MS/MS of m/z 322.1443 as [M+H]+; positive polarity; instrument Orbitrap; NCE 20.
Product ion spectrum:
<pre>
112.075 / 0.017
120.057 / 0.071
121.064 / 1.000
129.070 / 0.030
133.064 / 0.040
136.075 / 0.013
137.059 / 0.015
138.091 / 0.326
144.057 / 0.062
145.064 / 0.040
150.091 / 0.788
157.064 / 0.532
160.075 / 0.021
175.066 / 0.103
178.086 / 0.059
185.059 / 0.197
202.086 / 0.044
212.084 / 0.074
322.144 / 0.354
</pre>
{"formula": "C20H19NO3", "groups": "amide; phenol; benzene ring", "smiles": "O=C(COc1ccc2ccccc2c1)NCCc1cccc(O)c1"}
